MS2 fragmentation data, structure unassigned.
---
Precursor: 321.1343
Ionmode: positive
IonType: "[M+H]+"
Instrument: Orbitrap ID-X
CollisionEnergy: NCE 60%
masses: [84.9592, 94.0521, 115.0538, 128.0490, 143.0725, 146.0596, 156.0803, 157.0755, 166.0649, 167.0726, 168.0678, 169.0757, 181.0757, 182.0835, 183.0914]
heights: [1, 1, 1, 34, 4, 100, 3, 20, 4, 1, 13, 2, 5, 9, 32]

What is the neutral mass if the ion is [M+H]+? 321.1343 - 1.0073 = 320.1270 Da.
We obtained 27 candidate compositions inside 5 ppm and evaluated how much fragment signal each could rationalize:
C18H16N4O2 -0.9 ppm, 99%
C9H18FN8O2P -1.3 ppm, 85%
C11H13FN10O +3.9 ppm, 99%
C15H17FN4O3 -4.5 ppm, 99%
Candidate C18H16N4O2 preferred (-0.9 ppm, RDBE 13); candidates such as C11H13FN10O achieve the same coverage only with more heteroatom kinds.
Fragments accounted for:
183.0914 C12H11N2+, loss of C6H6N2O2
168.0678 C11H8N2+, loss of C7H9N2O2
157.0755 C10H9N2+, loss of C8H8N2O2
146.0596 C9H8NO+, loss of C9H9N3O
128.0490 C9H6N+, loss of C9H11N3O2
Substructure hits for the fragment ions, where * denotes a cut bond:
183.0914 *C1CN(c2ccc3ccccc3n2)C1
168.0678 *CN(C*)c1ccc2ccccc2n1
128.0490 *c1ccc2ccccc2n1
The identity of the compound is NC(=O)c1cc(OC2CN(c3ccc4ccccc4n3)C2)ccn1, formula C18H16N4O2.
